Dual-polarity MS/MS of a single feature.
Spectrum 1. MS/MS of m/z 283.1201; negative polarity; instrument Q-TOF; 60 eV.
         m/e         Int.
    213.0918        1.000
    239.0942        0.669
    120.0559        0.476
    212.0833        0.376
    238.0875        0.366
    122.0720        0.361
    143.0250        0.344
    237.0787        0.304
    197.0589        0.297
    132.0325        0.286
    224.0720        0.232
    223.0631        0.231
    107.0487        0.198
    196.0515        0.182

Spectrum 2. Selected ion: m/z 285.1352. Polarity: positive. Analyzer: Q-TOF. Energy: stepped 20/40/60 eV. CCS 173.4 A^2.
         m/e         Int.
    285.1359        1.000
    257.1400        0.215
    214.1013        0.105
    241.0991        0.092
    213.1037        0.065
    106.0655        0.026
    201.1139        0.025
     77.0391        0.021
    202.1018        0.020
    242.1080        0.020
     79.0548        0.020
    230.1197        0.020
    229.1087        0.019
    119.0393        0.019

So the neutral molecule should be 284.1274 from 283.1201 as [M-H]-, 284.1279 from 285.1352 as [M+H]+.
{"formula": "C15H16N4O2", "fragments": "from the [M+H]+ precursor, 257.1400 C14H17N4O+", "smiles": "c12ccc(Nc3cc(CC)ncn3)cc1NC(=O)C(C)O2"}
